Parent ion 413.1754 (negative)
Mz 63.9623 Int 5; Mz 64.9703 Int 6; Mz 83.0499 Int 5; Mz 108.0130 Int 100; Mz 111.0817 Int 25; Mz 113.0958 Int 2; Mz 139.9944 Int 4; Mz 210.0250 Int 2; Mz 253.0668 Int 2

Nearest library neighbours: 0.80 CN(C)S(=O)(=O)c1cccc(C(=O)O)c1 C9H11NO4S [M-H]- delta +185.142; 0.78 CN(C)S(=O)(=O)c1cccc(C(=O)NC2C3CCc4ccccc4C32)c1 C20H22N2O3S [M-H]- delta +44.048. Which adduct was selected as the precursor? [M+HCOO]-. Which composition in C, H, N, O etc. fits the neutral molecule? C18H28N2O4S. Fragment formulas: 111.0817 C7H11O-, 108.0130 C2H6NO2S-, 64.9703 HO2S-. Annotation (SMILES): CN(C)S(=O)(=O)c1cccc(C(=O)NCCOC2CCCCCC2)c1. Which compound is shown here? N-[2-(cycloheptyloxy)ethyl]-3-(dimethylsulfamoyl)benzamide. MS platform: Bruker timsTOF Pro 2. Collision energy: 60 eV. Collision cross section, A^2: 199.4.
